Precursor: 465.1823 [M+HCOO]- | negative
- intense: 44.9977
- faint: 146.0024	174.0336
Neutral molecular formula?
C20H28N4O4S
Write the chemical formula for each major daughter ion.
174.0336 C5H8N3O2S-
What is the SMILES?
CCOc1ccc(CNC(=O)C2CCN(S(=O)(=O)c3cn(CC)cn3)CC2)cc1
Compound:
N-[(4-ETHOXYPHENYL)METHYL]-1-[(1-ETHYL-1H-IMIDAZOL-4-YL)SULFONYL]PIPERIDINE-4-CARBOXAMIDE
MS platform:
Orbitrap ID-X
Collision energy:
60% (normalized)
